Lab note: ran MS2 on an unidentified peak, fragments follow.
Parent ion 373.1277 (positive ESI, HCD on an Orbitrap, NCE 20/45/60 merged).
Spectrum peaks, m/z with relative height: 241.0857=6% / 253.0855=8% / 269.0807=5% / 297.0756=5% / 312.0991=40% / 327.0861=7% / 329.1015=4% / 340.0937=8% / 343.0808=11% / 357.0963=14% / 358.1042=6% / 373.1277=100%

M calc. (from [M+H]+): 373.1277 - 1.0073 = 372.1204 Da
Of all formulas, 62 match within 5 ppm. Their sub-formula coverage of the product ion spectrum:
C10H18F2N6O7 -0.2 ppm, 100%
C20H20O7 -1.3 ppm, 100%
C11H22FN4O7P -1.6 ppm, 100%
C12H22ClFN4O6 -2.1 ppm, 100%
Tied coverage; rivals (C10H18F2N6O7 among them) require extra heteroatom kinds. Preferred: C20H20O7, -1.3 ppm, RDBE 11.
Top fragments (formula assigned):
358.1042 C19H18O7+, loss of a methyl radical (CH3)
357.0963 C19H17O7+, loss of CH4
343.0808 C18H15O7+, loss of C2H6
340.0937 C19H16O6+, loss of CH5O
327.0861 C18H15O6+, loss of C2H6O
312.0991 C18H16O5+, loss of C2H5O2
297.0756 C17H13O5+, loss of C3H8O2
NP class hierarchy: Shikimates and Phenylpropanoids; Flavonoids; Flavonols
Name: Quercetin pentamethyl ether; Formula: C20H20O7; SMILES: COc1cc(OC)c2c(=O)c(OC)c(-c3ccc(OC)c(OC)c3)oc2c1
